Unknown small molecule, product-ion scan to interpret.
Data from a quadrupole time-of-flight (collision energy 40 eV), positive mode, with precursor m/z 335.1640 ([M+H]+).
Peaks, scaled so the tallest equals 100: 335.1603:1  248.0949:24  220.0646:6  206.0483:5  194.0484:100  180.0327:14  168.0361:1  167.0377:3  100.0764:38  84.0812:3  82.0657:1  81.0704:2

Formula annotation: C17H23ClN4O. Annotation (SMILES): Cc1nc(N2CCCC(CN3CCC(O)C3)C2)c(Cl)cc1C#N. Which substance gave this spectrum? 5-chloro-6-{3-[(3-hydroxypyrrolidin-1-yl)methyl]piperidin-1-yl}-2-methylpyridine-3-carbonitrile.
